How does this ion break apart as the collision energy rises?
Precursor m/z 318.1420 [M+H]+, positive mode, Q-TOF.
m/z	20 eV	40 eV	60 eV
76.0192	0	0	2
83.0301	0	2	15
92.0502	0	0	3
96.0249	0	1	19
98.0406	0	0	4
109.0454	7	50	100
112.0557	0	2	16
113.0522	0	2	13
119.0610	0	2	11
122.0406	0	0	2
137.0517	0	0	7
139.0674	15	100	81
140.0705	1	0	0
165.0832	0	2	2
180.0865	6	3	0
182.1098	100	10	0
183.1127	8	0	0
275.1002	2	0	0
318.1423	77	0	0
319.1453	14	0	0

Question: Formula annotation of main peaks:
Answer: 96.0249 C5H3FN+
Question: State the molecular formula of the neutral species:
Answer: C17H17F2N3O
Question: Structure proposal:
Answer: O=C(Cc1ccccc1F)N1CCN(c2ncccc2F)CC1
